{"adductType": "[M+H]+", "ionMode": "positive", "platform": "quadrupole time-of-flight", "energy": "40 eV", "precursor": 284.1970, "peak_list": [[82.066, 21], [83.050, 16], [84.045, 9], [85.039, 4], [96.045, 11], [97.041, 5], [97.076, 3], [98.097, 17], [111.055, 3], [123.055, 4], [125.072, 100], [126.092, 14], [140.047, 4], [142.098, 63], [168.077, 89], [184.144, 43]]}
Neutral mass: 283.1896. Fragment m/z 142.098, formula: C6H12N3O+. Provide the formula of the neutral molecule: C14H25N3O3. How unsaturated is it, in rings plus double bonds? 4. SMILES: CC(C)N1C(=O)NC2CN(C(=O)CC(C)(C)O)CCC21.
